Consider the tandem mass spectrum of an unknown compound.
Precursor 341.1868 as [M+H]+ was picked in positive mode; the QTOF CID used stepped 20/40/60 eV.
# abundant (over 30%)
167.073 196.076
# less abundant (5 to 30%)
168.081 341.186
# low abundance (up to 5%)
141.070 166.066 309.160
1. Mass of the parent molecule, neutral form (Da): 340.1787
2. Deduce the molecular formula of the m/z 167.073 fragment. C12H9N+
3. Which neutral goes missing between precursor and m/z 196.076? C7H15NO2
4. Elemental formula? C20H24N2O3
5. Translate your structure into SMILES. COCC1CC(OC)CN1C(=O)c1cccc(-c2ccccn2)c1C
